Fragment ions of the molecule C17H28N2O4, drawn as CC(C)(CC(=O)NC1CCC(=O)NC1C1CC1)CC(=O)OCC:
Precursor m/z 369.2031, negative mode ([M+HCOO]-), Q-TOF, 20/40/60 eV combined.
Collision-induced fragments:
(97.0646, 0.05) C6H9O-; (140.0710, 0.21) C7H10NO2-; (235.1454, 0.09) C13H19N2O2-; (277.1551, 1.00) C15H21N2O3-
Collision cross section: 202.2
